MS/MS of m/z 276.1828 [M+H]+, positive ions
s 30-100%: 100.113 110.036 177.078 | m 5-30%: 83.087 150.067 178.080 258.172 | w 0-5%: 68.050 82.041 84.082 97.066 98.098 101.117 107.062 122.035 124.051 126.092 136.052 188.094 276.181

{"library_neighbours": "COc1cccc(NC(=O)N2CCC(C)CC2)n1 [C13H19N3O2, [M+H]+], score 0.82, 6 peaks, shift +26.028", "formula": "C14H21N5O", "fragments": "177.078 C8H9N4O+; 150.067 C7H8N3O+; 110.036 C4H4N3O+; 100.113 C6H14N+; 83.087 C6H11+", "groups": "nitrile, urea, pyrrolidine, pyrazole", "smiles": "C1CN(C(=O)Nc2ccn(CCCC#N)n2)CC1(C)C", "instrument": "Bruker timsTOF Pro 2", "collision_energy": "40 eV", "ccs": "167.0"}
